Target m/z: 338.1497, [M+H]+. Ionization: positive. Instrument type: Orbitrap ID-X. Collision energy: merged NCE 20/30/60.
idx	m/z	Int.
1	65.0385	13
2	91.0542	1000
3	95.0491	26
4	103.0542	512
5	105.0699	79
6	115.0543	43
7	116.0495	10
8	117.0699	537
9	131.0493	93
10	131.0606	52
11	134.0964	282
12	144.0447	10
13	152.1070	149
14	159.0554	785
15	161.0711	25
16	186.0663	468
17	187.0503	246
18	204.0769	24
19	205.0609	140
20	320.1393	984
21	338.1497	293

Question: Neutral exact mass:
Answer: 337.1426
Question: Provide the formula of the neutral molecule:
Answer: C19H19N3O3
Question: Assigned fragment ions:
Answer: 320.1393 C19H18N3O2+; 159.0554 C9H7N2O+; 91.0542 C7H7+
Question: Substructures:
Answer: amide; alcohol; benzene ring
Question: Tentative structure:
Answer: O=C(Cc1n[nH]c(=O)c2ccccc12)NC(CO)Cc1ccccc1
